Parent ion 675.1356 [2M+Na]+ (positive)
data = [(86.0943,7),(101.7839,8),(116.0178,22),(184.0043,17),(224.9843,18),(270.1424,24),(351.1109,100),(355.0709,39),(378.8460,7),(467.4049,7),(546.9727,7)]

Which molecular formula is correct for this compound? C14H15FN2O4S
Proposed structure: CC(NC(=O)CN1CSCC1=O)(C(=O)O)c1ccc(F)cc1
Instrument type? Bruker timsTOF Pro 2
Collision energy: 60 eV
CCS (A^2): 237.5
